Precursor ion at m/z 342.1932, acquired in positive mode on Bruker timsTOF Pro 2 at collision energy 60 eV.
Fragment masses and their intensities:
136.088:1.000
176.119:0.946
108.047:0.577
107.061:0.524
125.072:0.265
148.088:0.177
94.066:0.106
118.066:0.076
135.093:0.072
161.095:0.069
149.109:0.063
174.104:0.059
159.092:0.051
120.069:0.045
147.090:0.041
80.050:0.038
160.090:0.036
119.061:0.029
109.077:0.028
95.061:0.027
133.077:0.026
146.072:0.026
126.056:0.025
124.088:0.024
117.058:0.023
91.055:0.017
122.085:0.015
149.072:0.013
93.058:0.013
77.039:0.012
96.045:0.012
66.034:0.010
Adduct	[M+H]+
Neutral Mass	341.1852
Precursor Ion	C18H24N5O2+
Fragments	176.119 C10H14N3+; 136.088 C7H10N3+; 108.047 C6H6NO+
Formula	C18H23N5O2
Rdbe	10
Groups	amide, aniline nitrogen, pyridine, pyrrolidine, pyrimidine
Smiles	CC(=O)NCc1cc(OC2CCN(c3cc(C)nc(C)n3)C2)ccn1
Name	N-[(4-{[1-(2,6-dimethylpyrimidin-4-yl)pyrrolidin-3-yl]oxy}pyridin-2-yl)methyl]acetamide
